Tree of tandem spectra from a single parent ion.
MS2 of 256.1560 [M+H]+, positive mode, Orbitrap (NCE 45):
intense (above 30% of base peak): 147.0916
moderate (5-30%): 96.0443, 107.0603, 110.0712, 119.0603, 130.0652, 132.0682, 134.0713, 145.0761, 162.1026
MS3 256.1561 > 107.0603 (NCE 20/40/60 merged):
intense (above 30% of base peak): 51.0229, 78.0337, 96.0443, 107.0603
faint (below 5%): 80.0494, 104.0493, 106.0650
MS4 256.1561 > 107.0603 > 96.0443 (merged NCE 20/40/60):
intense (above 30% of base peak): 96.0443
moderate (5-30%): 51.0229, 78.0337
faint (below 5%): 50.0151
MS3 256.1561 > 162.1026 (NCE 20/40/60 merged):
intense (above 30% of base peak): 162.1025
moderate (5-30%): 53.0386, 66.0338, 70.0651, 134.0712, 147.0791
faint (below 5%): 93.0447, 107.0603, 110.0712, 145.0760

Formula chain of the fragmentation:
C14H18N5+ -(C8H11N3)-> C6H7N2+
C14H18N5+ -(C5H6N2)-> C9H12N3+
Determine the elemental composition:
C14H17N5
Assigned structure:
c1cccnc1N1CCC(Nc2cc(C)ncn2)C1
